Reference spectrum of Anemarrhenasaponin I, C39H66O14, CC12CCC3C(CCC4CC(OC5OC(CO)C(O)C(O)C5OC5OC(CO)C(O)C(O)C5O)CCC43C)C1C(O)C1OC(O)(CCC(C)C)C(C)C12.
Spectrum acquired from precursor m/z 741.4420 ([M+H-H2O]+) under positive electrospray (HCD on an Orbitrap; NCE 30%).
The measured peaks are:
Peak m/z: 253.1960 85.0283 271.2065 127.0391 97.0285 145.0497 91.0389 81.0697 61.0283 69.0332
Relative: 100 83 38 37 37 33 25 20 14 11
label: [C19H25+] [C4H5O2+] [C19H27O+] [C6H7O3+] [C5H5O2+] [C6H9O4+] [C3H7O3+] [C6H9+] [C2H5O2+] [C4H5O+]
